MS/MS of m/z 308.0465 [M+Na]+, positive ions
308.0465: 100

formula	C13H13ClFNO3
instrument	Orbitrap ID-X
collision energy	30% (normalized)
